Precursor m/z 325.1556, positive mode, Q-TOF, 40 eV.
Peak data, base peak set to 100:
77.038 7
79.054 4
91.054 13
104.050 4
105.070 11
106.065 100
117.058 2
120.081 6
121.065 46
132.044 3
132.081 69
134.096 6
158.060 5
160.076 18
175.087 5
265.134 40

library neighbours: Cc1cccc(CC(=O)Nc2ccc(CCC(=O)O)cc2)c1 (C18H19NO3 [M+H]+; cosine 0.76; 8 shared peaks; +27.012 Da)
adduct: [M+H]+
neutral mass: 324.1474
formula: C19H20N2O3
fragments: 132.081 C9H10N+, 121.065 C8H9O+, 106.065 C7H8N+
diagnostic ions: 91.054 = benzyl/tropylium; 77.038 = phenyl
smiles: N1(c2ccccc2)CCC(NC(=O)C(OC)c2ccccc2)C1=O
